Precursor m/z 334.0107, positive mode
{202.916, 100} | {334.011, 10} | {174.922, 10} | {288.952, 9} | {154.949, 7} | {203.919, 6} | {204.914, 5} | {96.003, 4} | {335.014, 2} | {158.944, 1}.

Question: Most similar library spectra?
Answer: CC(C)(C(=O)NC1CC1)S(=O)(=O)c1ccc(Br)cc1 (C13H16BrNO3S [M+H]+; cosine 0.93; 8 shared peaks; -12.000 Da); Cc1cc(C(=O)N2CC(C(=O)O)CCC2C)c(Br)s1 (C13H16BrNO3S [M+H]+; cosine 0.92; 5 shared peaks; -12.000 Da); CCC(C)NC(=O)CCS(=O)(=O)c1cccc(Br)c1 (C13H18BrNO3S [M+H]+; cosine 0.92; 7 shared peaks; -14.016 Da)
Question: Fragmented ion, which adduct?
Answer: [M+H]+
Question: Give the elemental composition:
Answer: C12H16BrNO3S
Question: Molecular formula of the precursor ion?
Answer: C12H17BrNO3S+
Question: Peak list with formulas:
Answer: 288.952 C10H10BrO3S+; 202.916 C6H4BrOS+; 174.922 C5H4BrS+; 154.949 C6H4Br+; 96.003 C5H4S+
Question: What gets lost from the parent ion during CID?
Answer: C2H7N (dimethylamine or ethylamine) to 288.952
Question: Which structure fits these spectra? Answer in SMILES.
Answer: CC(CS(=O)(=O)c1ccc(Br)cc1)C(=O)N(C)C
Question: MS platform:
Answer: Bruker timsTOF Pro 2
Question: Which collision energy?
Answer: stepped 20/40/60 eV
Question: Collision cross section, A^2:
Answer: 164.7
